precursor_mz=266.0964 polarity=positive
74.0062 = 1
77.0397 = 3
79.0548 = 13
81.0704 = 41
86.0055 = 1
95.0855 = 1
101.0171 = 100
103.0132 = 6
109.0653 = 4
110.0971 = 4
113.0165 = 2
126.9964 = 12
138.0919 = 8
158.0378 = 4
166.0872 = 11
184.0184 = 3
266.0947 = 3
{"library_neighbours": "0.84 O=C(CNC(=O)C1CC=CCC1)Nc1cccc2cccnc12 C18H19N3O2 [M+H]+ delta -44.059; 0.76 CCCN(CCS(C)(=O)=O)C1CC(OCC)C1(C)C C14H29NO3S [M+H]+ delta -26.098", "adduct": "[M+H]+", "formula": "C12H15N3O2S", "smiles": "O=C(NCC(=O)Nc1nccs1)C1CCC2CC21", "instrument": "Bruker timsTOF Pro 2", "collision_energy": "stepped 20/40/60 eV", "ccs": "160.8"}
